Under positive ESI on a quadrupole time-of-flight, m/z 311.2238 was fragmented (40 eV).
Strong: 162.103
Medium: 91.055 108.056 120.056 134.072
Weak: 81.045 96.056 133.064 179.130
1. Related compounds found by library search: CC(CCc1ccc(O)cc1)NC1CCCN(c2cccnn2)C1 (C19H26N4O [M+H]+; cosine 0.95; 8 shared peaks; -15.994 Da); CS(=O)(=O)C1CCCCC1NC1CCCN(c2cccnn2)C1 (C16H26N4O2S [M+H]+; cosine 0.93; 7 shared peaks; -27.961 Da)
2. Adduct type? [M+H]+
3. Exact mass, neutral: 310.2157
4. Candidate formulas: C19H26N4 (+2.5 ppm), C14H32FN2O2P (-6.5 ppm), C13H31ClN4O2 (+9.6 ppm); 13 CHNOPSFCl formulas within 10 ppm
5. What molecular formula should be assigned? C19H26N4
6. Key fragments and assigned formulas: 179.130 C9H15N4+; 162.103 C9H12N3+; 134.072 C7H8N3+; 120.056 C6H6N3+; 108.056 C5H6N3+
7. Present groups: secondary amine; benzene ring; piperidine
8. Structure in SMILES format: CC(C)(CNC1CCCN(c2cccnn2)C1)c1ccccc1
